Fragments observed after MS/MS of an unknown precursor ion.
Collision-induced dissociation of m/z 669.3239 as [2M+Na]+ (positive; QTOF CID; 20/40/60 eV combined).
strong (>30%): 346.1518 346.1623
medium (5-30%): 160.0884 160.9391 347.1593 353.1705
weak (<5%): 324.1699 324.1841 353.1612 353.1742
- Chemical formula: C16H25N3O2S
- Compound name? 1-[(2-ethyl-1,3-thiazol-4-yl)methyl]-4-(oxolane-3-carbonyl)-1,4-diazepane
- Resolved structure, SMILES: CCc1nc(CN2CCCN(C(=O)C3CCOC3)CC2)cs1
